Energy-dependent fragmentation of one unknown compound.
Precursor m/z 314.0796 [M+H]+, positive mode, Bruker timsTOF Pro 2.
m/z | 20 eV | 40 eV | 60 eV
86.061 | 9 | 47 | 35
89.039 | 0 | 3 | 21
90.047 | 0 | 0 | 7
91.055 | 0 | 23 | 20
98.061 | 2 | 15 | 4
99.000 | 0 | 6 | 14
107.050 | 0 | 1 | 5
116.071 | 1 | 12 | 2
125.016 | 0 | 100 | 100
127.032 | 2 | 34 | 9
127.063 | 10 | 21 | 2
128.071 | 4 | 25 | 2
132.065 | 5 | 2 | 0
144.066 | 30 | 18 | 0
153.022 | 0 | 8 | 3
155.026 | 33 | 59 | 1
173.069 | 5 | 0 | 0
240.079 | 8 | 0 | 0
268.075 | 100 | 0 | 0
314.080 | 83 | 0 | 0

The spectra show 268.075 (C13H15ClNO3+) as the strongest signal at low energy, with 125.016 (C7H6Cl+) taking its place at high energy.
Question: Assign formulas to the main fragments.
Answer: 268.075 C13H15ClNO3+, 155.026 C8H8ClO+, 144.066 C6H10NO3+, 128.071 C6H10NO2+, 127.063 C6H9NO2+, 127.032 C7H8Cl+, 125.016 C7H6Cl+, 116.071 C5H10NO2+
Question: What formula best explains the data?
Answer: C14H16ClNO5
Question: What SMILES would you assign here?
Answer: Cc1cc(OCC(=O)N2CCOC(C(=O)O)C2)ccc1Cl
